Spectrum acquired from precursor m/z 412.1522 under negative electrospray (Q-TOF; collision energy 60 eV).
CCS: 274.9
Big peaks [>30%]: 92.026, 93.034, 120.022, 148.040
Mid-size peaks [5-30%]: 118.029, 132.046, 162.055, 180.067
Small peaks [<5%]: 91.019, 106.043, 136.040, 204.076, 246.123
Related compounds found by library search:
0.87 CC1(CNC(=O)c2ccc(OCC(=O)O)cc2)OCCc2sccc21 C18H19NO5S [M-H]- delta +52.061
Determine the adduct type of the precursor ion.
[M+HCOO]-
Possible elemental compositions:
C20H21N3O4 (+2.2 ppm), C8H24F3N9S2 (-2.2 ppm), C12H26ClN7O2S (-4.7 ppm), C13H26FN5O2S2 (+7.6 ppm), C8H18F5N9O2 (+9.9 ppm); 73 CHNOPSFCl formulas within 10 ppm
Write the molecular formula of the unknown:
C20H21N3O4
Groups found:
amide, alcohol, benzene ring
Enter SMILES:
C(CO)NC(=O)c1ccc(OCc2nc(Cc3ccccc3C)no2)cc1
